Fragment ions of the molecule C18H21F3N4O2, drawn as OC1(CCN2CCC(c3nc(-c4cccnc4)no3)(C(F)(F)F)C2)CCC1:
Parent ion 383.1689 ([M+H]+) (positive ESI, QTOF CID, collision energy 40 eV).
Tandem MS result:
	78.0343: 3 (C5H4N+)
	132.0562: 100 (C7H6N3+)
	137.0209: 2
	146.0382: 3
	150.0528: 15 (C6H7F3N+)
	196.0584: 8
	297.0962: 71 (C13H12F3N4O+)
Ion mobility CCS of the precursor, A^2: 184.0
